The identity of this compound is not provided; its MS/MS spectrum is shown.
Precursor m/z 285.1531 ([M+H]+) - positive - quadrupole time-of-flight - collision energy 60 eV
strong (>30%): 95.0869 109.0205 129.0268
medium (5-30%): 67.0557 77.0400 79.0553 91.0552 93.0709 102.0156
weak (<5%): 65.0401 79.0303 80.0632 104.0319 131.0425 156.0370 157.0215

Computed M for [M+H]+: 285.1531 - 1.0073 = 284.1458
20 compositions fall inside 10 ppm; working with C13H18F2N4O (+3.4 ppm; RDBE 6).
Candidate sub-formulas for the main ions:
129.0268 C5H3F2N2+, loss of C8H16N2O
95.0869 C7H11+, loss of C6H8F2N4O
67.0557 C5H7+, loss of C8H12F2N4O
Cleaved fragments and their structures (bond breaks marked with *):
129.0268 *c1cc(C(F)F)ncn1
95.0869 *CC1(*)CCCCC1
67.0557 *CCCCC*
Which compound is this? N-[(1-aminocyclohexyl)methyl]-6-(difluoromethyl)pyrimidine-4-carboxamide, C13H18F2N4O, SMILES NC1(CNC(=O)c2cc(C(F)F)ncn2)CCCCC1.
